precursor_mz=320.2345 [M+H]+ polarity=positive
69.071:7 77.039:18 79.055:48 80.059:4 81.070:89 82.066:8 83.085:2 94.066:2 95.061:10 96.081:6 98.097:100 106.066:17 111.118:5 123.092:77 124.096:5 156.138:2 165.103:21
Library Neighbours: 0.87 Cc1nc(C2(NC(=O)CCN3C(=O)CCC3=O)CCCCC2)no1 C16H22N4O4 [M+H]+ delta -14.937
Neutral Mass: 319.2260
Formula: C18H29N3O2
Groups: amide
Smiles: Cc1nc(C2(NC(=O)C(C)CC3CCCC3)CCCCC2)no1
Name: 3-cyclopentyl-2-methyl-N-[1-(5-methyl-1,2,4-oxadiazol-3-yl)cyclohexyl]propanamide
Instrument: Bruker timsTOF Pro 2
Collision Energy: 60 eV
